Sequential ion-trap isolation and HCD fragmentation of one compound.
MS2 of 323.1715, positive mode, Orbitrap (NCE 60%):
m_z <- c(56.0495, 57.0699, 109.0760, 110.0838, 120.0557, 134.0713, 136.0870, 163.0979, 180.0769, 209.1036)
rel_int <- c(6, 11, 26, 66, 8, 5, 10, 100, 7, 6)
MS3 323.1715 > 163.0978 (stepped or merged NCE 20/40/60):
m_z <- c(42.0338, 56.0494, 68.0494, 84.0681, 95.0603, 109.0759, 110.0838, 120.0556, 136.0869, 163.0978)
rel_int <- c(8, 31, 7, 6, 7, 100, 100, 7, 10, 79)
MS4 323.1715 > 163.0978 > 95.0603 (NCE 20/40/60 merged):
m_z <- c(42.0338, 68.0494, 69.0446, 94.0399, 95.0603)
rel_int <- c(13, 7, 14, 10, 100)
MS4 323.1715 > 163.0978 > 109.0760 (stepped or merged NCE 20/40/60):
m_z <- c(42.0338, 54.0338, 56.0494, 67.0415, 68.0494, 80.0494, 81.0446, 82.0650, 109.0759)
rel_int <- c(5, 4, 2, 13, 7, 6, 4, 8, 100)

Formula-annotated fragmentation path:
C15H23N4O4+ -(C7H12O4)-> C8H11N4+ -(C3H4N2)-> C5H7N2+
C15H23N4O4+ -(C7H12O4)-> C8H11N4+ -(C2H2N2)-> C6H9N2+
Selected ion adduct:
[M+H]+
Proposed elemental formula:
C15H22N4O4
Elucidated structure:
COC(=O)c1cncc(N2CCN(C(=O)OC(C)(C)C)CC2)n1
